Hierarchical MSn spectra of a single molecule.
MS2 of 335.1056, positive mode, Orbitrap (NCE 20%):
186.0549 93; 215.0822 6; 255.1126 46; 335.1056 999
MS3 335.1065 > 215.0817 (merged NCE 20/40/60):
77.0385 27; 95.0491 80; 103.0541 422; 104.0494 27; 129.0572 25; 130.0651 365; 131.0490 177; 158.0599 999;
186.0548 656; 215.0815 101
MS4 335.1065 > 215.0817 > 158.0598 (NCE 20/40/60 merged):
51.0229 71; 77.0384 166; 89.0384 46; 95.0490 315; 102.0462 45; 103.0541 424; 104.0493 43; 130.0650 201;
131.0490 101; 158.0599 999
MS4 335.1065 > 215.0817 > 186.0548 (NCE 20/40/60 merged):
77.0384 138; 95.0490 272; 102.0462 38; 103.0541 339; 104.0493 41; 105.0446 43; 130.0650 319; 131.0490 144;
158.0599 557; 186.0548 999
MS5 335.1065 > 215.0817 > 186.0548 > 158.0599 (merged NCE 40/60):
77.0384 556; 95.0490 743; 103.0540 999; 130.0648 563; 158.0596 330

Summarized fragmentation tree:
C16H19N2O4S+ -(C4H8O2S)-> C12H11N2O2+ -(C2H3NO)-> C10H8NO+
C16H19N2O4S+ -(C4H8O2S)-> C12H11N2O2+ -(CH3N)-> C11H8NO2+ -(CO)-> C10H8NO+
Adduct: [M+H]+
Formula: C16H18N2O4S
Smiles: Cc1nc(-c2ccco2)ccc1C(=O)N1CCC(S(C)(=O)=O)C1
